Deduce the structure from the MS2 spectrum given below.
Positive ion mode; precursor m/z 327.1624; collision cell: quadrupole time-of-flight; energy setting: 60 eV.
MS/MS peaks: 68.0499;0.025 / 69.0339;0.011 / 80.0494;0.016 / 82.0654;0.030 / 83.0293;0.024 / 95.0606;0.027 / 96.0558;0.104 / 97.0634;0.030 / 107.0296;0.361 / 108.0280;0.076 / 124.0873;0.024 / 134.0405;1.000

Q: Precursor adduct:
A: [M+H]+
Q: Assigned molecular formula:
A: C18H19FN4O
Q: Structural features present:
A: tertiary amine; nitrile; benzene ring; piperidine; aryl fluoride
Q: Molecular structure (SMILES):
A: N#Cc1cc(F)ccc1CN1CCCC(c2noc(C3CC3)n2)C1
Q: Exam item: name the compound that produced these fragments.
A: 2-{[3-(5-cyclopropyl-1,2,4-oxadiazol-3-yl)piperidin-1-yl]methyl}-5-fluorobenzonitrile
